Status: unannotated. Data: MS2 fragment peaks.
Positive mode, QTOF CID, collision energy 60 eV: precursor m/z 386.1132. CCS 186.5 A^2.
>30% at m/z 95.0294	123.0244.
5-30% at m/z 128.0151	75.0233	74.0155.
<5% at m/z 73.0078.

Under [M+H]+, neutral M equals 386.1132 - 1.0073 = 385.1059 Da.
Formula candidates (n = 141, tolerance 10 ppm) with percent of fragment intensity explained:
C12H13F2N9O4 +0.2 ppm, 100%
C20H17F2N3OS -0.3 ppm, 100%
C14H16F5N3O4 -0.5 ppm, 100%
C19H19ClF3NO2 +0.7 ppm, 100%
C17H15F4N3O3 +2.5 ppm, 100%
Peak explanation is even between C17H15F4N3O3 and C12H13F2N9O4. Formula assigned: C17H15F4N3O3 (+2.5 ppm, RDBE 10).
The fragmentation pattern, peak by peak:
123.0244 C7H4FO+, loss of C10H12F3N3O2
95.0294 C6H4F+, loss of C11H12F3N3O3
75.0233 C6H3+, loss of C11H13F4N3O3
Product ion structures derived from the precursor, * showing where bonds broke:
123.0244 *C(=O)c1ccc(F)cc1
95.0294 *c1ccc(F)cc1
75.0233 *c1ccc(*)cc1
These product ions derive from c1cc(C(=O)N2CCN(C(=O)c3c(C)noc3C(F)(F)F)CC2)ccc1F, molecular formula C17H15F4N3O3.
